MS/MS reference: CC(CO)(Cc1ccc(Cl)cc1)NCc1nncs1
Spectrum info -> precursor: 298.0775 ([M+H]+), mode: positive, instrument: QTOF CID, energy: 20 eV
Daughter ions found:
Abundant, over 30%:
87.001 [C2H3N2S+], 116.028 [C3H6N3S+], 212.084 [C11H15ClNO+]
Less abundant, 5 to 30%:
125.016 [C7H6Cl+], 165.047 [C10H10Cl+]
Low abundance, up to 5%:
183.057 [C10H12ClO+], 298.077 [C13H17ClN3OS+]
